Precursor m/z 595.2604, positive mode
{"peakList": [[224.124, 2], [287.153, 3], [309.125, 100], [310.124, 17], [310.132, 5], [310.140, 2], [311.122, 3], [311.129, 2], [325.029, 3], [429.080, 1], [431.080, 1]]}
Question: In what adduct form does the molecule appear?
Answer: [2M+Na]+
Question: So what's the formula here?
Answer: C13H22N2O3S
Question: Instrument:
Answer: Bruker timsTOF Pro 2
Question: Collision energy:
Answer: 20 eV
Question: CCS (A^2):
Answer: 235.1
